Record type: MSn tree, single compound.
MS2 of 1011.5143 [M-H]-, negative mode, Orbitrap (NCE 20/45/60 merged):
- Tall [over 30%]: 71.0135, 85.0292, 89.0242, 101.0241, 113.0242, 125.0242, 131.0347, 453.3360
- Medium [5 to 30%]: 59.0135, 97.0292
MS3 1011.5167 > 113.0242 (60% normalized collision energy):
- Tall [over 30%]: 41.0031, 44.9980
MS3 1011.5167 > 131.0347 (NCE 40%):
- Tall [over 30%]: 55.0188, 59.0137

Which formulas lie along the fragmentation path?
C51H79O20- -(C46H74O17)-> C5H5O3-
C51H79O20- -(C46H72O16)-> C5H7O4-
formula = C51H80O20
class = Prenol lipids / Terpene glycosides
smiles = C=C1CCC2(C(=O)O)CCC3(C)C(=CCC4C5(C)CCC(OC6OC(COC7OCC(O)C(OC8OCC(O)C(O)C8O)C7O)C(OC7OCC(O)C(O)C7O)C(O)C6O)C(C)(C)C5CCC43C)C2C1C
